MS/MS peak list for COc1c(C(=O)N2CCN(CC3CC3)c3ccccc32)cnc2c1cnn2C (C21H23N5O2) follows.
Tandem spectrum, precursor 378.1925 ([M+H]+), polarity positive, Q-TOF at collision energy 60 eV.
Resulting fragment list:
dominant [over 30%]: 132.0577 [C7H6N3+]	175.0388 [C8H5N3O2+]	190.0618 [C9H8N3O2+]	290.1047 [C16H12N5O+]	292.1206 [C16H14N5O+]. intermediate [5 to 30%]: 133.0730.
Ion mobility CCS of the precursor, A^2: 189.6
